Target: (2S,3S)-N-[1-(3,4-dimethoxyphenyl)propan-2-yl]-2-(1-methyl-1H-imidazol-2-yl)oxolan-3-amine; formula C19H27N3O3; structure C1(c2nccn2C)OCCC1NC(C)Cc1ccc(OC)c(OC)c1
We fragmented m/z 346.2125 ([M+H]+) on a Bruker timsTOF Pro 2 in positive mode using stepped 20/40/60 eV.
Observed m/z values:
346.213 100 C19H28N3O3+
179.107 76 C11H15O2+
151.078 71 C9H11O2+
328.203 20 C19H26N3O2+
164.084 16 C8H10N3O+
234.150 13 C14H20NO2+
136.052 11 C6H6N3O+
138.068 10 C6H8N3O+
95.061 9 C5H7N2+
121.067 9 C8H9O+
147.081 8 C10H11O+
113.072 8 C5H9N2O+
123.092 8 C7H11N2+
91.055 7 C7H7+
148.089 7 C8H10N3+
149.061 7 C9H9O2+
232.134 6 C14H18NO2+
107.051 6 C7H7O+
264.161 4 C15H22NO3+
150.103 4 C8H12N3+
